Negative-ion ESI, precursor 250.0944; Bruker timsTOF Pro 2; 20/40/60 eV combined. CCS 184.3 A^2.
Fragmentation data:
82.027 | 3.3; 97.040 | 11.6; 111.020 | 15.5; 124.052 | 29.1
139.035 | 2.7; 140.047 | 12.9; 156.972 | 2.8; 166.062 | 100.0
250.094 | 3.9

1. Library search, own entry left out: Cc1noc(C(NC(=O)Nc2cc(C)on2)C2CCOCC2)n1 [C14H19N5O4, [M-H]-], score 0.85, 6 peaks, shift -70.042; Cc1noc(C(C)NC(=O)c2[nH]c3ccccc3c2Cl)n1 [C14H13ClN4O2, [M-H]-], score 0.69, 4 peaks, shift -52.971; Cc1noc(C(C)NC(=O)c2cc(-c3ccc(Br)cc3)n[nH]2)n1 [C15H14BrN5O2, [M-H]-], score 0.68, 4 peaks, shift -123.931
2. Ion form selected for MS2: [M-H]-
3. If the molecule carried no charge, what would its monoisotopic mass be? 251.1018
4. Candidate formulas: C10H13N5O3 (-0.6 ppm), C10H21NO2S2 (+1.2 ppm), C10H16ClF2N3 (+6.4 ppm), C8H12F3N5O (+9.1 ppm); 10 CHNOPSFCl formulas within 10 ppm
5. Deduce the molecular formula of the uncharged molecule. C10H13N5O3
6. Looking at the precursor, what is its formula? C10H12N5O3-
7. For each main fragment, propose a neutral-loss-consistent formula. 166.062 C7H8N3O2-, 124.052 C5H6N3O-, 111.020 C4H3N2O2-
8. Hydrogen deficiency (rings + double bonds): 7
9. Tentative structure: Cc1noc(C(C)NC(=O)Nc2cc(C)on2)n1
